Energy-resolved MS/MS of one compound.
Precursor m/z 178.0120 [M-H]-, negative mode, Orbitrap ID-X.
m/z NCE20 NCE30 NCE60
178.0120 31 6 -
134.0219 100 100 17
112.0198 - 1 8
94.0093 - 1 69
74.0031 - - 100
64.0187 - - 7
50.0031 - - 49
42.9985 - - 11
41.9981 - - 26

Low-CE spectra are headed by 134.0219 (C5H3F3N-); high-CE spectra are headed by 74.0031 (C5N-).
Key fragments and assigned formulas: 134.0219 C5H3F3N-; 94.0093 C5HFN-; 74.0031 C5N-. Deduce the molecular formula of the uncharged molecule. C6H4F3NO2. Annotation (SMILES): O=C(O)c1ccc(C(F)(F)F)[nH]1.
